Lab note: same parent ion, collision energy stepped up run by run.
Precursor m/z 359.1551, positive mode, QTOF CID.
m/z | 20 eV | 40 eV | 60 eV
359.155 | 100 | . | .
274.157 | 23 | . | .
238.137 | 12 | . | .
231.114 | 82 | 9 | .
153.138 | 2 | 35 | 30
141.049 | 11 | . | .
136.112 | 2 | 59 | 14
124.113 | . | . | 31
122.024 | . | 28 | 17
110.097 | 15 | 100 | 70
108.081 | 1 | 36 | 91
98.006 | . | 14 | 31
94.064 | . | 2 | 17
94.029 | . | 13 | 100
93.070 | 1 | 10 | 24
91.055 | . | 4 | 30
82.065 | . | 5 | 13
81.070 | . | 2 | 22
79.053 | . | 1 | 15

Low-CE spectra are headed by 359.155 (C18H23N4O2S+); high-CE spectra are headed by 94.029 (C5H4NO+).
Adduct: [M+H]+
Fragments: 274.157 C15H20N3O2+, 238.137 C12H20N3S+, 231.114 C13H15N2O2+, 153.138 C9H17N2+, 141.049 C6H9N2S+, 136.112 C9H14N+, 124.113 C8H14N+, 122.024 C6H4NO2+
Formula: C18H22N4O2S
Smiles: CN(Cc1nccs1)C1CC12CCN(C(=O)c1ncccc1O)CC2
